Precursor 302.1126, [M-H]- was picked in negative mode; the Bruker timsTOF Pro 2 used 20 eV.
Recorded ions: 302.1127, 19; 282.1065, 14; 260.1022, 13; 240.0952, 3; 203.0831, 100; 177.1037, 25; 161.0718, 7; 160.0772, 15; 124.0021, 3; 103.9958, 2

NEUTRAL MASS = 303.1195
FORMULA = C13H16F3N3O2
GROUPS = amide; urea; benzene ring; trifluoromethyl
SMILES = CC(=O)Nc1cccc(C(C)NC(=O)NCC(F)(F)F)c1
